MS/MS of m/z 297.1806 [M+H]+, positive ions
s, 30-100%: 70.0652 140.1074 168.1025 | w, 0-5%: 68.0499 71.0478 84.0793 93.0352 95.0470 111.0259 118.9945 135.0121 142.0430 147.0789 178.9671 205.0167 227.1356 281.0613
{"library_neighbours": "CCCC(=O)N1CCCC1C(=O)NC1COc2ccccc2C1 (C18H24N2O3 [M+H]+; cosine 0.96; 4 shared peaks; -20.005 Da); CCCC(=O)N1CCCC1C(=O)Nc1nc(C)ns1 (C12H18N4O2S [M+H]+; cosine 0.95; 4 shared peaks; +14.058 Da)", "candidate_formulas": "C15H24N2O4 (-1.0 ppm), C12H25FN2O5 (-4.8 ppm), C16H20N6 (-5.5 ppm), C13H23F3N2O2 (+7.3 ppm); 21 CHNOPSFCl formulas within 10 ppm", "formula": "C15H24N2O4", "fragments": "168.1025 C9H14NO2+; 140.1074 C8H14NO+; 70.0652 C4H8N+", "rdbe": "5", "smiles": "CCCC(=O)N1CCCC1C(=O)N1CCCC(C(=O)O)C1", "instrument": "Bruker timsTOF Pro 2", "collision_energy": "20/40/60 eV combined", "ccs": "164.0"}
